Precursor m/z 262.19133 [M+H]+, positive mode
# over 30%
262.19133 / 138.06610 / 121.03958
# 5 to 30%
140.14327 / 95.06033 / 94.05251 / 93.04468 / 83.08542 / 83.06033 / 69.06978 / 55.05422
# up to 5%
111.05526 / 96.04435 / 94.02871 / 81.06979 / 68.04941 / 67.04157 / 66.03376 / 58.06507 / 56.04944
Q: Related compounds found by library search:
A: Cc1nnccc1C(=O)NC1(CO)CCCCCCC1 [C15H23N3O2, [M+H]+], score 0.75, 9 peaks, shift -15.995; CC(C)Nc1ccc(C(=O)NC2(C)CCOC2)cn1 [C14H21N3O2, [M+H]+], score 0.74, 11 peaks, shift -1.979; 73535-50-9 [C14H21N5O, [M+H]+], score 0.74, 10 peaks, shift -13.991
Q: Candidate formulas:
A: C15H23N3O (-0.2 ppm), C12H24FN3O2 (-4.6 ppm)
Q: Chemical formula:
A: C15H23N3O
Q: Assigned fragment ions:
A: 138.06610 C6H8N3O+, 121.03958 C6H5N2O+, 95.06033 C5H7N2+, 94.05251 C5H6N2+, 69.06978 C5H9+
Q: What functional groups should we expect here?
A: amide; pyrimidine
Q: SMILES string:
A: CCC(NC(=O)Cc1cncnc1)C1CCCCC1
Q: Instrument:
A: Orbitrap ID-X, MSn scans merged into one pseudo-MS2
Q: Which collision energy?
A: stepped or merged NCE 20/40/45/60
